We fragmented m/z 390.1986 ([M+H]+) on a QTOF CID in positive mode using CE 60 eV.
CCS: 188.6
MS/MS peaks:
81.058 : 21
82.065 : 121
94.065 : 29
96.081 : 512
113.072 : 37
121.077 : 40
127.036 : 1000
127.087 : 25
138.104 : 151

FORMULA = C21H25F2N3O2
GROUPS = amide; benzene ring; pyrrolidine; aryl fluoride
SMILES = CC(C)c1nnc(C23CCC2CCN3C(=O)CCCc2c(F)cccc2F)o1
